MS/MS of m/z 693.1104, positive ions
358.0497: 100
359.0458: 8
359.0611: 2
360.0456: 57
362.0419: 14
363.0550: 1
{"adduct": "[2M+Na]+", "formula": "C16H15Cl2N3O", "precursor_ion": "C32H30Cl4N6NaO2+", "instrument": "Bruker timsTOF Pro 2", "collision_energy": "20/40/60 eV combined", "ccs": "243.7"}
